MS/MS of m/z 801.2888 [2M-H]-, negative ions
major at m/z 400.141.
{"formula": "C22H19N5O3", "instrument": "Bruker timsTOF Pro 2", "collision_energy": "40 eV", "ccs": "286.9"}
